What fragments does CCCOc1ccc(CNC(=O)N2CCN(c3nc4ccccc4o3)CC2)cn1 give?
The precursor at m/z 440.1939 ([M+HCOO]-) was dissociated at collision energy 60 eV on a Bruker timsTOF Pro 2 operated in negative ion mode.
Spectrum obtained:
132.0330 ; intensité 0.74
133.0406 ; intensité 1.00
202.0988 ; intensité 0.15
